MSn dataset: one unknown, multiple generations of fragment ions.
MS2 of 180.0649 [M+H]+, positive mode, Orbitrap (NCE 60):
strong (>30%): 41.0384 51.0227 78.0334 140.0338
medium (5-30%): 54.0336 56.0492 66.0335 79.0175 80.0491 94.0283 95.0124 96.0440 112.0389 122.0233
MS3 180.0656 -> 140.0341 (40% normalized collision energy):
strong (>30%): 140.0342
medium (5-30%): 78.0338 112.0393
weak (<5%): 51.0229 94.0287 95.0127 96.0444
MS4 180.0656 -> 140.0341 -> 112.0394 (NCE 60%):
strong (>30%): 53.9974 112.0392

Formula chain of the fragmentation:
C9H10NO3+ -(C3H4)-> C6H6NO3+ -(CO)-> C5H6NO2+
{"formula": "C9H9NO3", "smiles": "O=C(O)c1ccc(=O)n(C2CC2)c1"}
